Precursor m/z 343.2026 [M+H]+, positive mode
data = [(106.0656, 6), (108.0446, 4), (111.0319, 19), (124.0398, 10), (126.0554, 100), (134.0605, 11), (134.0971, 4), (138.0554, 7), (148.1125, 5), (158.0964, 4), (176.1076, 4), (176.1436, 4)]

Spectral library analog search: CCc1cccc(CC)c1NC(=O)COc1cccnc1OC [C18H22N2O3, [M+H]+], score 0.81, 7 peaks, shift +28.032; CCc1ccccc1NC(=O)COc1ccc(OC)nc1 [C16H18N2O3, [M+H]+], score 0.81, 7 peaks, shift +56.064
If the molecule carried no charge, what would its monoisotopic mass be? 342.1943
Which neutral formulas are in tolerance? C13H32ClN4O2P (+0.5 ppm), C12H28ClFN6O2 (+2.0 ppm), C10H27FN8O2S (-2.5 ppm), C20H26N2O3 (+2.9 ppm), C17H30ClF3O (+4.7 ppm); 39 CHNOPSFCl formulas within 10 ppm
Formula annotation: C20H26N2O3
What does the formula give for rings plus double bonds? 9
Groups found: amide, methoxy, benzene ring, pyridine
Report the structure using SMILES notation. COc1ncccc1OCC(=O)Nc1c(C(C)C)cccc1C(C)C
Instrument: Bruker timsTOF Pro 2
CE: 40 eV
CCS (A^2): 185.3
